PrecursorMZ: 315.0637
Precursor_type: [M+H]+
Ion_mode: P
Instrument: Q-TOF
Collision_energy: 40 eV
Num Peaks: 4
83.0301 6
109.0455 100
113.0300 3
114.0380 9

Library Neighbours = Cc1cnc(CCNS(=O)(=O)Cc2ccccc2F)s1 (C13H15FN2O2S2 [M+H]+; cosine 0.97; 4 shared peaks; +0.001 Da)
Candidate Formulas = C13H15FN2O2S2 (+1.7 ppm), C18H9F3O2 (+3.1 ppm), C11H20FO3PS2 (-3.6 ppm), C10H17Cl2FN4S (+9.3 ppm), C8H13F3N6S2 (-9.9 ppm); 78 CHNOPSFCl formulas within 10 ppm
Formula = C13H15FN2O2S2
Precursor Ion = C13H16FN2O2S2+
Diagnostic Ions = 109.0455 = fluorobenzyl
Smiles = Cc1cnc(CCNS(=O)(=O)Cc2cccc(F)c2)s1
